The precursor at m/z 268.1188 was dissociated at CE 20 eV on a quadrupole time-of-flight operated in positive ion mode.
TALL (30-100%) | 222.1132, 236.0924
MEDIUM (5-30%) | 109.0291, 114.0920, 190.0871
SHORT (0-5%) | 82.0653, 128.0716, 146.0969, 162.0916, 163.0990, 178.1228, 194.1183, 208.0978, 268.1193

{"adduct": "[M+H]+", "formula": "C13H17NO5", "smiles": "COCC1(C(=O)O)CCCN1C(=O)c1occc1C"}
